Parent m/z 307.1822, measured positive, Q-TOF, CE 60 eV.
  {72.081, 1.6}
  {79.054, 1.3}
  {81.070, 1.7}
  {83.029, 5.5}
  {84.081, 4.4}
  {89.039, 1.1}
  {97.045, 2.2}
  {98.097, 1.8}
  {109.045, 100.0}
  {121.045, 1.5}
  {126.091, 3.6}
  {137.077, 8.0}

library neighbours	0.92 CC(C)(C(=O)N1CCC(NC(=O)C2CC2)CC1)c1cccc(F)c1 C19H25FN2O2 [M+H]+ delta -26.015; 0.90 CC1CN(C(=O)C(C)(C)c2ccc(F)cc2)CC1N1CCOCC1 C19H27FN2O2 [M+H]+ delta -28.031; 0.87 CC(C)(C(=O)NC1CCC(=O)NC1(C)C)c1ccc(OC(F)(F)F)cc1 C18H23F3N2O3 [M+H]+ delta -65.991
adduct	[M+H]+
formula	C17H23FN2O2
precursor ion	C17H24FN2O2+
fragments	137.077 C9H10F+; 126.091 C7H12NO+; 109.045 C7H6F+; 84.081 C5H10N+
smiles	CC(C)(C(=O)NC1CCC(=O)NC1(C)C)c1cccc(F)c1
